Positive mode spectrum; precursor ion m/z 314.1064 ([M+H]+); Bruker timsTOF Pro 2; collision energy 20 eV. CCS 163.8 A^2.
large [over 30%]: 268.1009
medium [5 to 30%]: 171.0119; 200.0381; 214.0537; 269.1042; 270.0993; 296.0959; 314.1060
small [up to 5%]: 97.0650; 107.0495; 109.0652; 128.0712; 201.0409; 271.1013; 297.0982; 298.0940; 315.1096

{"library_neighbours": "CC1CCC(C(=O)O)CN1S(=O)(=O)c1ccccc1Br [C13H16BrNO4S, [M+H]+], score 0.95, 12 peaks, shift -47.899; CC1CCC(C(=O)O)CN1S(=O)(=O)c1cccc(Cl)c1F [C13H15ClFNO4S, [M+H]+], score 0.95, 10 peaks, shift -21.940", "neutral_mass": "313.0984", "formula": "C14H19NO5S", "neutral_losses": "H2O (water) to 296.0959; CH2O2 (formic acid (or H2O + CO)) to 268.1009", "smiles": "COc1cccc(S(=O)(=O)N2CC(C(=O)O)CCC2C)c1", "name": "1-(3-methoxybenzenesulfonyl)-6-methylpiperidine-3-carboxylic acid"}
